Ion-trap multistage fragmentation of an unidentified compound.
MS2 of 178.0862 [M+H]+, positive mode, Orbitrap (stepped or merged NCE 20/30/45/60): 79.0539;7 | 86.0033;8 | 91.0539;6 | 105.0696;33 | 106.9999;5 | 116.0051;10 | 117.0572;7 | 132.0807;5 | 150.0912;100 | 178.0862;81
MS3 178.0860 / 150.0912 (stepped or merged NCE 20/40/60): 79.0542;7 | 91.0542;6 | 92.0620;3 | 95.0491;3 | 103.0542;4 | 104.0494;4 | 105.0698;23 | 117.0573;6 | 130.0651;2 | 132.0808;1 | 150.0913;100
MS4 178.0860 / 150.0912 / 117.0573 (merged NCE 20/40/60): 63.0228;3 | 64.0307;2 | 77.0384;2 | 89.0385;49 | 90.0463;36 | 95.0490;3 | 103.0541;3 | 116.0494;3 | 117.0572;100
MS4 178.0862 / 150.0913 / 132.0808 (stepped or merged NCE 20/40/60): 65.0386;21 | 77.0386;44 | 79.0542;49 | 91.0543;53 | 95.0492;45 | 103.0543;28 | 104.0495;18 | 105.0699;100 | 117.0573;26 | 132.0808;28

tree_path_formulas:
C10H12NO2+, minus CO gives C9H12NO+, minus CH5O gives C8H7N+
C10H12NO2+, minus CO gives C9H12NO+, minus H2O gives C9H10N+
Question: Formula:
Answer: C10H11NO2
Question: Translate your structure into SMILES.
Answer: O=C(O)c1cc2c(cn1)CCCC2
Question: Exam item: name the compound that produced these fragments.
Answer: 5,6,7,8-tetrahydroisoquinoline-3-carboxylic acid
